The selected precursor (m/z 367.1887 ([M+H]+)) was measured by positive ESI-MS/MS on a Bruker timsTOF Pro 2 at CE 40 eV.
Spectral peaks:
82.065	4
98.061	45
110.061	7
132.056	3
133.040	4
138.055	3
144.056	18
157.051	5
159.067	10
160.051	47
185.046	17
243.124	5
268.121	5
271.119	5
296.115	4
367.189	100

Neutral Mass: 366.1804
Precursor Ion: C19H23N6O2+
Fragments: 185.046 C9H5N4O+; 160.051 C8H6N3O+; 159.067 C8H7N4+; 144.056 C8H6N3+; 98.061 C5H8NO+
Formula: C19H22N6O2
Rdbe: 12
Groups: urea, pyridine, piperidine, pyrrolidine, imidazole
Smiles: O=C(N1CCCC1)N1CCC(c2nc(-c3ccn4cncc4c3)no2)CC1
